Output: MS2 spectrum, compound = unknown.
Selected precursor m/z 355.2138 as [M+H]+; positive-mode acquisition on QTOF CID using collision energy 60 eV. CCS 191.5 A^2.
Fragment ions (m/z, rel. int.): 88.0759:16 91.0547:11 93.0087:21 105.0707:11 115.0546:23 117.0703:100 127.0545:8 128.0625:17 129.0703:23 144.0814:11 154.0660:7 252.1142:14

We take [M+H]+, so the intact neutral weighs 355.2138 - 1.0073 = 354.2065 Da.
Within 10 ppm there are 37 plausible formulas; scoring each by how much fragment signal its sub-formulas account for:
C17H27FN4O3 -0.6 ppm, 89%
C20H26N4O2 +2.7 ppm, 100%
C13H23FN10O +7.0 ppm, 97%
Formula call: C20H26N4O2 | +2.7 ppm | RDBE 10
How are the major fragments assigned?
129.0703 C10H9+, loss of C10H18N4O2
128.0625 C10H8+, loss of C10H19N4O2
117.0703 C9H9+, loss of C11H18N4O2
115.0546 C9H7+, loss of C11H20N4O2
93.0087 C4HN2O+, loss of C16H26N2O
Portions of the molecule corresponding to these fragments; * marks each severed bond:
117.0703 *CC(*)c1ccc(C)cc1
115.0546 *CC(*)c1ccc(C)cc1
93.0087 *c1nc(C#N)c(*)o1
Formula C20H26N4O2 - structure Cc1ccc(C(CNc2oc(C(C)C)nc2C#N)N2CCOCC2)cc1.
